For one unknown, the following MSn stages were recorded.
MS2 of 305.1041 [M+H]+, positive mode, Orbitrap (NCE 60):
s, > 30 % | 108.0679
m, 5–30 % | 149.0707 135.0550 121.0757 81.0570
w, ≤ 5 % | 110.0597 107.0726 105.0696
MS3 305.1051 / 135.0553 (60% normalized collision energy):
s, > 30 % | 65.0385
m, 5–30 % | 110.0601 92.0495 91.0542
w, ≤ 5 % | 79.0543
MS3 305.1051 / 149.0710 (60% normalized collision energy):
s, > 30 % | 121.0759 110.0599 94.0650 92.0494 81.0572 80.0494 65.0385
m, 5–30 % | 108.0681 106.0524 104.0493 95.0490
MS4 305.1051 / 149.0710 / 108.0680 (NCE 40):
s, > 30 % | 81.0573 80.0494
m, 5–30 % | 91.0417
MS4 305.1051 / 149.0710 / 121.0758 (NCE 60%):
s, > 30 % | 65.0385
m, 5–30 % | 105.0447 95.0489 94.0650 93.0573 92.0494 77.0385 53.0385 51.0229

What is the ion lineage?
C16H18ClN2O2+, minus C9H11ClO gives C7H7N2O+
C16H18ClN2O2+, minus C8H9ClO gives C8H9N2O+, minus C2HO gives C6H8N2+
C16H18ClN2O2+, minus C8H9ClO gives C8H9N2O+, minus CO gives C7H9N2+
Write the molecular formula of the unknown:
C16H17ClN2O2
State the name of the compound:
2-(2-chloro-4,6-dimethylphenoxy)-N-(6-methylpyridin-2-yl)acetamide
Can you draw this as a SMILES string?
Cc1cc(C)c(OCC(=O)Nc2cccc(C)n2)c(Cl)c1
